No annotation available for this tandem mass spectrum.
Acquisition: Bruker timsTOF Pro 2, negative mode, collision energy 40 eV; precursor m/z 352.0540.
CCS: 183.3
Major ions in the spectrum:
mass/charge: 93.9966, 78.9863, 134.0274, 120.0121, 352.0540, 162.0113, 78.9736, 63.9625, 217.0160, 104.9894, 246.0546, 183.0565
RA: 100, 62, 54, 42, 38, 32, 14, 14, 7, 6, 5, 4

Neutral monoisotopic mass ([M-H]-): 352.0540 + 1.0073 = 353.0613 Da
Formula: C15H16ClN3O3S, +3.4 ppm, RDBE 9 (one of 124 candidates at 10 ppm).
Main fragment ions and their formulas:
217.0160 C11H6ClN2O-, loss of C4H9NO2S
162.0113 C9H5ClN-, loss of C6H10N2O3S
134.0274 C4H8NO2S-, loss of C11H7ClN2O
120.0121 C3H6NO2S-, loss of C12H9ClN2O
104.9894 C2H3NO2S-, loss of C13H12ClN2O
93.9966 CH4NO2S-, loss of C14H11ClN2O
78.9863 CH3O2S-, loss of C14H12ClN3O
78.9736 HNO2S-, loss of C15H14ClN2O
63.9625 O2S-, loss of C15H15ClN3O
Structural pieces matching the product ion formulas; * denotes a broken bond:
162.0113 *c1ccc(Cl)c2cccnc12
104.9894 *C(*)NS(C)(=O)=O
93.9966 *NS(C)(=O)=O
78.9863 *S(C)(=O)=O
What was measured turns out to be CS(=O)(=O)NC1CCN(C(=O)c2ccc(Cl)c3cccnc23)C1, i.e. C15H16ClN3O3S.
